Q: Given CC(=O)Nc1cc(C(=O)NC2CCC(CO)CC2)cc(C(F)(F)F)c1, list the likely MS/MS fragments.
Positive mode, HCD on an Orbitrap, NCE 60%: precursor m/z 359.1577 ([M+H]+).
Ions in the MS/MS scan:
Abundant [> 30 %] at m/z 67.0538 [C5H7+] 95.0851 [C7H11+] 178.0473 230.0423 [C10H7F3NO2+].
Less abundant [5–30 %] at m/z 160.0364 [C7H5F3N+] 162.0521 [C7H7F3N+] 202.0473 [C9H7F3NO+] 220.0580.
